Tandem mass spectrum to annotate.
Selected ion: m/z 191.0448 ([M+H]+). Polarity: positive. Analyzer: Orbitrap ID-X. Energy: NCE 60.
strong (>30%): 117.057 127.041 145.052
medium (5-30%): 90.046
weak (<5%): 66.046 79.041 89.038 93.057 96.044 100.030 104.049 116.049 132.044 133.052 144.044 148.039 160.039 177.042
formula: C9H6N2O3
name: Nitroxoline
smiles: O=[N+]([O-])c1ccc(O)c2ncccc12
